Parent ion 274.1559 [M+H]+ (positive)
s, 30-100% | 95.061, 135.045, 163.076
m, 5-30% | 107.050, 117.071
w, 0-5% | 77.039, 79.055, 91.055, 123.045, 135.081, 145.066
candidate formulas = C12H20FN3O3 (-0.9 ppm), C15H19N3O2 (+3.3 ppm), C9H21F2N3O4 (-5.1 ppm), C8H16FN9O (+8.9 ppm), C12H23N3O2S (-9.1 ppm); 14 CHNOPSFCl formulas within 10 ppm
formula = C15H19N3O2
fragments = 163.076 C10H11O2+; 135.045 C8H7O2+; 95.061 C5H7N2+
smiles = Cc1n[nH]cc1CNCc1cccc2c1OCCCO2
instrument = Bruker timsTOF Pro 2
collision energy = 40 eV
ccs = 165.9
